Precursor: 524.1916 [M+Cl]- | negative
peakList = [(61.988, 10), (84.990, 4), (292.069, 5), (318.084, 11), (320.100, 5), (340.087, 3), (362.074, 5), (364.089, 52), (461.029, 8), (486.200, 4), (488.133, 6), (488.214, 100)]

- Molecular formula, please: C26H30F3N3O3
- Write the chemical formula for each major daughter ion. 488.214 C26H29F3N3O3-; 84.990 CF3O-
- Putative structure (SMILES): CC1CC(n2c(Nc3ccc(OC(F)(F)F)cc3)nc3cc(CCC(=O)O)ccc32)CC(C)(C)C1
- MS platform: Orbitrap ID-X
- Collision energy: merged NCE 15/20/60
